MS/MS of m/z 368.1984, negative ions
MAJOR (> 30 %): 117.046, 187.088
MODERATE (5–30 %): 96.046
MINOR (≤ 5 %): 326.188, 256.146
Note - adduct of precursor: [M-H]-
Formulas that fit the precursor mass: C21H27N3O3 (+1.2 ppm), C17H31F3NO2P (+3.3 ppm), C16H33F2N3S2 (-7.4 ppm), C13H28FN5O6 (+9.0 ppm); 46 CHNOPSFCl formulas within 10 ppm
What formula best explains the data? C21H27N3O3
Calculated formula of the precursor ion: C21H26N3O3-
Determine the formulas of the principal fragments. 187.088 C11H11N2O-, 96.046 C5H6NO-
Compound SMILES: CC(=O)NC1(C(=O)Nc2cccc(-c3nc(C)c(C)o3)c2)CCC(C)CC1
Instrument: Bruker timsTOF Pro 2
CE: 60 eV
CCS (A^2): 202.8
